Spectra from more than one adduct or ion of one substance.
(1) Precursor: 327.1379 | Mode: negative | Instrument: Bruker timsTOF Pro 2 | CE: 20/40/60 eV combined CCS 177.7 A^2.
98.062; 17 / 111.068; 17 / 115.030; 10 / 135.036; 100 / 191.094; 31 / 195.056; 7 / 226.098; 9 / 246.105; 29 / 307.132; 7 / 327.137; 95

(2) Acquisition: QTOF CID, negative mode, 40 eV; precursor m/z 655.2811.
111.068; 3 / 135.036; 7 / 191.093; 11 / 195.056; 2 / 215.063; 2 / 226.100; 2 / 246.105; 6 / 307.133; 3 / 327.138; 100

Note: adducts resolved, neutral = 328.1452 from 327.1379 as [M-H]-; 328.1442 from 655.2811 as [2M-H]-.
{"formula": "C16H17FN6O", "fragments": "from the [M-H]- precursor, 246.105 C13H13FN3O-; 191.094 C9H11N4O-; 135.036 C7H4FN2-; 111.068 C4H7N4-; 98.062 C5H8NO-", "smiles": "CN(Cc1nnc[nH]1)C(=O)C1CCN(c2ccc(C#N)cc2F)C1", "name": "1-(4-cyano-2-fluorophenyl)-N-methyl-N-[(4H-1,2,4-triazol-3-yl)methyl]pyrrolidine-3-carboxamide"}
